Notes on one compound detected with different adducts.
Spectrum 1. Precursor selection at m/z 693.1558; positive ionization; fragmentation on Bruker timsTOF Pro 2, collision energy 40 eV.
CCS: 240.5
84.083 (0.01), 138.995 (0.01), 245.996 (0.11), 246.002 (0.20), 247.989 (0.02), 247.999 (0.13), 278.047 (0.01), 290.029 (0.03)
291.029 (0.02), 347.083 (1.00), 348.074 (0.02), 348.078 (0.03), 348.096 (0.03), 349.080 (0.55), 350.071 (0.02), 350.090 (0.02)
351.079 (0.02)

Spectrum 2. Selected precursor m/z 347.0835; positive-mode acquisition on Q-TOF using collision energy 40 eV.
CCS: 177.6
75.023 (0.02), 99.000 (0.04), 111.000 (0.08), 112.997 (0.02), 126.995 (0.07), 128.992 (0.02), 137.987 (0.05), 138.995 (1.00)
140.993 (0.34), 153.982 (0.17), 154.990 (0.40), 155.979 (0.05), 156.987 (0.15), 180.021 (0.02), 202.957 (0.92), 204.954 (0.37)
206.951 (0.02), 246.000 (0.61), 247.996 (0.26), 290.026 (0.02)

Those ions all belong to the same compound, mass 346.0743 from 693.1558 as [2M+H]+, 346.0762 from 347.0835 as [M+H]+.
{"formula": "C14H19ClN2O4S", "fragments": "from the [2M+H]+ precursor, 347.083 C14H20ClN2O4S+", "smiles": "CC1CN(C(=O)c2cc(S(=O)(=O)N(C)C)ccc2Cl)CCO1"}
